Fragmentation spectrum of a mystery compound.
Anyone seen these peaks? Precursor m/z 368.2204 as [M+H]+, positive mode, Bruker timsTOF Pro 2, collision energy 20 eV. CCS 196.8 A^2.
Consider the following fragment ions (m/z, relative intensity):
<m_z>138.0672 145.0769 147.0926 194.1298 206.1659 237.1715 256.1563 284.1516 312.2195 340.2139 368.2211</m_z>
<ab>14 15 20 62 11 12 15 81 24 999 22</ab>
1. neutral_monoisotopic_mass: 367.2121
2. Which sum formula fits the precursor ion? C19H26N7O+
3. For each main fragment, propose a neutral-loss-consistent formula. 194.1298 C10H16N3O+
4. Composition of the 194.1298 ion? C10H16N3O+
5. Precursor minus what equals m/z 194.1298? C9H10N4
6. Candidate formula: C19H25N7O
7. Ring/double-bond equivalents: 11
8. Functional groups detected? amide; benzene ring; pyrazole
9. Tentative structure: c1ccccc1-c1nnn(C(C)C(=O)Nc2cnn(CC(C)C)c2CC)n1
10. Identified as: N-[5-ethyl-1-(2-methylpropyl)-1H-pyrazol-4-yl]-2-(5-phenyl-2H-1,2,3,4-tetrazol-2-yl)propanamide
